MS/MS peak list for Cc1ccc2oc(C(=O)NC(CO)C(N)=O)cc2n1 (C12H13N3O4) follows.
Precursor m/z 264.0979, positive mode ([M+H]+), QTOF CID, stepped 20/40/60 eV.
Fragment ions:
'219.0777': 999 (C11H11N2O3+)
'264.0985': 366 (C12H14N3O4+)
'133.0533': 335 (C8H7NO+)
'134.0607': 178 (C8H8NO+)
'104.0504': 145 (C7H6N+)
'201.0668': 117 (C11H9N2O2+)
'105.0582': 115 (C7H7N+)
'162.0644': 54
'189.0667': 48 (C10H9N2O2+)
'217.0617': 48 (C11H9N2O3+)
'106.0659': 42 (C7H8N+)
'173.0718': 41 (C10H9N2O+)
